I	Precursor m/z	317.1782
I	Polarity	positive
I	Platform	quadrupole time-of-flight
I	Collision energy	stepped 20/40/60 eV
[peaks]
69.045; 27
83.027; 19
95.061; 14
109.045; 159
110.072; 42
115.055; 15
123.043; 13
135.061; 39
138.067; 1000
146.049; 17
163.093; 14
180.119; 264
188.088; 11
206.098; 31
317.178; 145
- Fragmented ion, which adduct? [M+H]+
- What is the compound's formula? C17H21FN4O
- Deduced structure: Cc1cc(NC(=O)N2CCCC2Cc2ccc(F)cc2)n(C)n1
